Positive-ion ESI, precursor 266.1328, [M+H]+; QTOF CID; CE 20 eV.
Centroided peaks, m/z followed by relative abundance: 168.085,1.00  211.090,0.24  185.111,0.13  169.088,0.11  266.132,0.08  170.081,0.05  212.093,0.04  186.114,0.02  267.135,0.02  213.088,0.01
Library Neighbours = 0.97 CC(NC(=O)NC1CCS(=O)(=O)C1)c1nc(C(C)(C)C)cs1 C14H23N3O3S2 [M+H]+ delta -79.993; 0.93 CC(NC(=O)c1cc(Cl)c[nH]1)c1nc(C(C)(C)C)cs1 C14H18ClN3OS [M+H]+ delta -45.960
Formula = C13H19N3OS
Fragments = 211.090 C10H15N2OS+; 185.111 C9H17N2S+; 168.085 C9H14NS+
Name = 1-[1-(4-tert-butyl-1,3-thiazol-2-yl)ethyl]-3-(prop-2-yn-1-yl)urea
Smiles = C#CCNC(=O)NC(C)c1nc(C(C)(C)C)cs1
